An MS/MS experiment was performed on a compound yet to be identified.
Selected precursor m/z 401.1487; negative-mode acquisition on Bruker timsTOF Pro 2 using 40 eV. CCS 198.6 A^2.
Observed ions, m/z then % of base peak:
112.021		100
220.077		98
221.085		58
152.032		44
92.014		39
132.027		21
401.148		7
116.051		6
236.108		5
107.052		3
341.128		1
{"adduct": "[M-H]-", "formula": "C22H21F3N2O2", "smiles": "COc1ccc(C(CNC(=O)C2CC2C(F)(F)F)c2c[nH]c3ccccc23)cc1"}
